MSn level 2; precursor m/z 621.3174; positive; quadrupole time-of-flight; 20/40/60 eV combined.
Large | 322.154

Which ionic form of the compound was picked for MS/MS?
[2M+Na]+
Which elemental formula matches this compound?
C17H21N3O2
Peak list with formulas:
322.154 C17H21N3NaO2+
